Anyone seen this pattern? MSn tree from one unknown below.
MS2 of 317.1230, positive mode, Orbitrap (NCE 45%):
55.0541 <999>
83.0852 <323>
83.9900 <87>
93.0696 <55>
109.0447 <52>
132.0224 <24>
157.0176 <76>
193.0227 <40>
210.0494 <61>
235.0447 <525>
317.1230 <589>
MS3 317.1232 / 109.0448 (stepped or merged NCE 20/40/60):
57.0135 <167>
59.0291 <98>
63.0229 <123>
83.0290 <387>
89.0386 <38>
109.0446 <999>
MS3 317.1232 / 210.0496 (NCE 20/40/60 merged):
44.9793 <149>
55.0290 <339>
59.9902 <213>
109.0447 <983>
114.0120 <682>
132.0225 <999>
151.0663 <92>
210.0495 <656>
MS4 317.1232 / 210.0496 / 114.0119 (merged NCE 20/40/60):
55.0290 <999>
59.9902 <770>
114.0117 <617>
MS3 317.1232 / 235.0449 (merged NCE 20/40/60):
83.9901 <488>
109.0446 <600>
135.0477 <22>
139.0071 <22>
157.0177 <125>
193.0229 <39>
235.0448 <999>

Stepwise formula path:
C16H18FN4S+, minus C9H12N4S gives C7H6F+
C16H18FN4S+, minus C6H10 gives C10H8FN4S+
1. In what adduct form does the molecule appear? [M+H]+
2. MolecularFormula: C16H17FN4S
3. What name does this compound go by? 6-cyclohexyl-3-(4-fluorobenzyl)[1,2,4]triazolo[3,4-b][1,3,4]thiadiazole
4. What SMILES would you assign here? Fc1ccc(Cc2nnc3sc(C4CCCCC4)nn23)cc1
